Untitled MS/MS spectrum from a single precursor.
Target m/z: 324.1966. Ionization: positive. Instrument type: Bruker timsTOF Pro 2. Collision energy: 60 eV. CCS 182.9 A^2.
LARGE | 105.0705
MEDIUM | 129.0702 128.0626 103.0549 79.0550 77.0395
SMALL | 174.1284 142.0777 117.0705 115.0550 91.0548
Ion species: [M+H]+
Monoisotopic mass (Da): 323.1885
Annotated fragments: 129.0702 C10H9+; 105.0705 C8H9+; 103.0549 C8H7+; 79.0550 C6H7+; 77.0395 C6H5+
Neutral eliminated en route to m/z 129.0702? C11H17NO2
Elemental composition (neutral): C21H25NO2
Double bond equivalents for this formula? 10
Structural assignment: CC(C(=O)N1CCC(c2ccccc2CO)CC1)c1ccccc1
What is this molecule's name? (2R)-1-{4-[2-(hydroxymethyl)phenyl]piperidin-1-yl}-2-phenylpropan-1-one
